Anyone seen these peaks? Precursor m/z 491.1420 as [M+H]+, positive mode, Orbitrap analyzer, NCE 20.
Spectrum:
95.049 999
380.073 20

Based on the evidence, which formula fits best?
C22H26N4O5S2
Best-matching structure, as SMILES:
Cc1ccc(CNC(=O)C2CCN(S(=O)(=O)c3cc(-c4noc(C5CC5)n4)sc3C)CC2)o1
